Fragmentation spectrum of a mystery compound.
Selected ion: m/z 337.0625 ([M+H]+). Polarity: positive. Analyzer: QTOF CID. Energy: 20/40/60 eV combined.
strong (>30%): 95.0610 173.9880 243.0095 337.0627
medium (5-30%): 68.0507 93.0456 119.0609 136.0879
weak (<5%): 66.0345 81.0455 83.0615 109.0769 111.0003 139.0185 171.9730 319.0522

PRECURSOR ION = C15H15Cl2N4O+
FRAGMENTS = 243.0095 C10H9Cl2N2O+, 173.9880 C7H6Cl2N+, 95.0610 C5H7N2+
FORMULA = C15H14Cl2N4O
GROUPS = lactam; secondary amine; benzene ring; pyrimidine; aryl chloride
SMILES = O=C1C(NCc2cncnc2)CCN1c1ccc(Cl)cc1Cl
